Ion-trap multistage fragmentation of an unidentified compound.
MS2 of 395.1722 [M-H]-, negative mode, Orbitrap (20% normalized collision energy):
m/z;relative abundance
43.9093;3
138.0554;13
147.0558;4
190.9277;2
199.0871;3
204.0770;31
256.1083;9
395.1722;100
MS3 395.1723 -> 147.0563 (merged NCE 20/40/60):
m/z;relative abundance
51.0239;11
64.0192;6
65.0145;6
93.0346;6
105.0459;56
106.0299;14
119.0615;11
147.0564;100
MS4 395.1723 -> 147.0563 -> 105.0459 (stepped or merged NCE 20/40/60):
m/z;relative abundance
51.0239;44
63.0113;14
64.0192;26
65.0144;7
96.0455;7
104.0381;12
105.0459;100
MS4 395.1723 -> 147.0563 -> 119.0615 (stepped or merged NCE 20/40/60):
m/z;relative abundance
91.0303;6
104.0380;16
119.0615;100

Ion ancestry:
C21H23N4O4- -(C13H16N2O3)-> C8H7N2O- -(C2H2O)-> C6H5N2-
C21H23N4O4- -(C13H16N2O3)-> C8H7N2O- -(CO)-> C7H7N2-
Formula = C21H24N4O4
Name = N-[1-(2,5-dimethylfuran-3-carbonyl)pyrrolidin-3-yl]-N-methyl-3-(5-methylfuran-2-yl)-1H-pyrazole-5-carboxamide
Smiles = Cc1ccc(-c2cc(C(=O)N(C)C3CCN(C(=O)c4cc(C)oc4C)C3)[nH]n2)o1
